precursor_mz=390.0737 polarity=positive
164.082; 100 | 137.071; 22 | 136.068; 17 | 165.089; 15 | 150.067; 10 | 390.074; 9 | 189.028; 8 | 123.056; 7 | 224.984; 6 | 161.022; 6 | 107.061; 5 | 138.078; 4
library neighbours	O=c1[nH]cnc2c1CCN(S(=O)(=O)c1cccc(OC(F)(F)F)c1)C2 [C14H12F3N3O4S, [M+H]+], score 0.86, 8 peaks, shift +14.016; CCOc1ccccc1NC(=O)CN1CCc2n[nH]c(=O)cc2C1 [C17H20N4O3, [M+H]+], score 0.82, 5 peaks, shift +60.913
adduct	[M+H]+
candidate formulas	C15H14F3N3O4S (+1.8 ppm), C12H18ClF6NO2S (+3.4 ppm), C17H12F5NO4 (-5.7 ppm); 179 CHNOPSFCl formulas within 10 ppm
formula	C15H14F3N3O4S
precursor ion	C15H15F3N3O4S+
smiles	Cn1cnc2c(c1=O)CCN(S(=O)(=O)c1ccc(OC(F)(F)F)cc1)C2
name	3-methyl-7-[4-(trifluoromethoxy)benzenesulfonyl]-3H,4H,5H,6H,7H,8H-pyrido[3,4-d]pyrimidin-4-one
instrument	Bruker timsTOF Pro 2
collision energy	40 eV
ccs	188.6
